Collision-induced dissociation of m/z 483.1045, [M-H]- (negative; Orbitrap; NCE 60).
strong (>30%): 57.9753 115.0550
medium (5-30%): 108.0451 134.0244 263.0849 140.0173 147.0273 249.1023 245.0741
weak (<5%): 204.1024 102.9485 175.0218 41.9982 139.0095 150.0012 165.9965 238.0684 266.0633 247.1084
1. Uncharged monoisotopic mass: 484.1127
2. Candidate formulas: C24H24N2O5S2 (-1.8 ppm), C14H25ClF4N6O2S2 (+2.6 ppm), C13H25F4N6O3PS2 (+3.0 ppm), C24H19ClF6N2 (-4.8 ppm); 230 CHNOPSFCl formulas within 5 ppm
3. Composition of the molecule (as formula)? C24H24N2O5S2
4. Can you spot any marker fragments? 41.9982 = cyanate
5. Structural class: Benzene and substituted derivatives / Benzoic acids and derivatives
6. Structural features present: carboxylic acid; amide; lactam; phenol; thioether; benzene ring
7. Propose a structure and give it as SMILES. c1cc(C=C2SC(=S)N(CCCCCC(=O)Nc3ccc(C(=O)O)c(O)c3)C2=O)ccc1C
